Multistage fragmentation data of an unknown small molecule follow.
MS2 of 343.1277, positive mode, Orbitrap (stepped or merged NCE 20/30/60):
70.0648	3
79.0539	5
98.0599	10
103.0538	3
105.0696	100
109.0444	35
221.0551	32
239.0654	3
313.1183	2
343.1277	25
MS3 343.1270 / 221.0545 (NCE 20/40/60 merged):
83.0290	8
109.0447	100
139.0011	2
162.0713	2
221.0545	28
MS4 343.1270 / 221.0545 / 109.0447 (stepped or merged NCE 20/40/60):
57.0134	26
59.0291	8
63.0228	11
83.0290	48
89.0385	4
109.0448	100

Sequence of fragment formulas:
C19H20FN2OS+, minus C8H10O gives C11H10FN2S+, minus C4H4N2S gives C7H6F+
ADDUCT: [M+H]+
FORMULA: C19H19FN2OS
SMILES: Cc1ccc(Cn2c(CO)cnc2SCc2ccccc2F)cc1
